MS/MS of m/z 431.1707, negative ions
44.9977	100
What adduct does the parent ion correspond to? [M+HCOO]-
Deduce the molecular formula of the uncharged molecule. C22H26O6
What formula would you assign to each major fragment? 44.9977 CHO2-
State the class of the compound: Organoheterocyclic compounds / Isocoumarans
Structure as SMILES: OC1C(O)C(CO)OC2(OCc3ccc(Cc4ccc(CC)cc4)cc32)C1O
Structure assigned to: Tofogliflozin
MS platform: Orbitrap ID-X
Collision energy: 20% (normalized)
